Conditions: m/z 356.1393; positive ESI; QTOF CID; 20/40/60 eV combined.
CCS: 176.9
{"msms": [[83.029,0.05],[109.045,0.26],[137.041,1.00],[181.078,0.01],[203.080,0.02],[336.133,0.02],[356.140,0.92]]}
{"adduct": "[M+H]+", "formula": "C17H17F4N3O", "smiles": "Cc1ccc(F)c(C(=O)N2CCCC(c3ncc(C(F)(F)F)[nH]3)C2)c1"}
